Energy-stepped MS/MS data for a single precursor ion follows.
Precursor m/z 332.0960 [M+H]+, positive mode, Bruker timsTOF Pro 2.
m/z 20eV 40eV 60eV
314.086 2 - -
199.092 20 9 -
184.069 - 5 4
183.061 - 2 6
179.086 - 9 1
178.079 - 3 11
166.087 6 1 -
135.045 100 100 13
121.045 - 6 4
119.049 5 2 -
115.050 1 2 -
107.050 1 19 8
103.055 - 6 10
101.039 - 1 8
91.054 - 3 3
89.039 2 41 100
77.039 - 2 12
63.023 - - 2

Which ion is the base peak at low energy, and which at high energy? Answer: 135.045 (C8H7O2+) and 89.039 (C7H5+), respectively.
Annotate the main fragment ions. 135.045 C8H7O2+, 107.050 C7H7O+, 89.039 C7H5+, 77.039 C6H5+. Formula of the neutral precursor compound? C17H17NO4S. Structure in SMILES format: CN(C(=O)c1cccc(CO)c1)C1CS(=O)(=O)c2ccccc21.
